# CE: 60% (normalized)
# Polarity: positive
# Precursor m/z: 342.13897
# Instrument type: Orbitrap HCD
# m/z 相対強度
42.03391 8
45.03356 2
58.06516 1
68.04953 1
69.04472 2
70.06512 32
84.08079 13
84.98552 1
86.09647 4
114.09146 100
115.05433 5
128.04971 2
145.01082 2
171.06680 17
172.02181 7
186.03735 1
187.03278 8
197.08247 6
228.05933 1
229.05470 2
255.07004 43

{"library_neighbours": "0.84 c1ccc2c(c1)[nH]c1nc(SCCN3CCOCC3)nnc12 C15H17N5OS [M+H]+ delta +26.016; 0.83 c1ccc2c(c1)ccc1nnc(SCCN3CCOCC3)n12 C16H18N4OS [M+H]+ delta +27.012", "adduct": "[M+H]+", "neutral_mass": "341.1310", "formula": "C17H19N5OS", "precursor_ion": "C17H20N5OS+", "neutral_losses": "C4H9NO (morpholine) to 255.07004", "smiles": "c1ccc(-c2cc(SCCN3CCOCC3)n3ncnc3n2)cc1"}
